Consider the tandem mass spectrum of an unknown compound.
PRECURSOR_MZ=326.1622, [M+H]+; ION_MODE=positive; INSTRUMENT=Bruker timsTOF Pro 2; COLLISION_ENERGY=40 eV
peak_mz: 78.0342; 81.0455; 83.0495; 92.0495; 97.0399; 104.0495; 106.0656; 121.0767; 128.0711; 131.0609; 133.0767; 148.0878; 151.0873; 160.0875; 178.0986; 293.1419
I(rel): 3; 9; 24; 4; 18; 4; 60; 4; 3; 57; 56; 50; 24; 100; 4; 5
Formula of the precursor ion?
C17H20N5O2+
Main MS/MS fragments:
160.0875 C9H10N3+; 148.0878 C8H10N3+; 133.0767 C8H9N2+; 131.0609 C8H7N2+; 106.0656 C7H8N+
What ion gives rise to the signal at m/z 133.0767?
C8H9N2+
Suggest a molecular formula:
C17H19N5O2
What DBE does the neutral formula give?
11
Notes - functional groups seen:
pyridine; imidazole
Suggested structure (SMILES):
CCc1cccnc1-c1noc(C2OCCC2Cn2ccnc2)n1
